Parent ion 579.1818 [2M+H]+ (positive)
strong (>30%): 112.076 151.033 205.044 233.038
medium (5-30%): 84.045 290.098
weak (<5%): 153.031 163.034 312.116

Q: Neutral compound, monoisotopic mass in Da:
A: 289.0885
Q: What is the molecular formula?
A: C14H15N3O2S
Q: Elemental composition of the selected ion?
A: C28H31N6O4S2+
Q: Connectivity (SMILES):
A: CCN1CC(C(=O)Nc2ccc3scnc3c2)CC1=O
Q: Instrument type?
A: Bruker timsTOF Pro 2
Q: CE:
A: 60 eV
Q: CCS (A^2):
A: 228.8
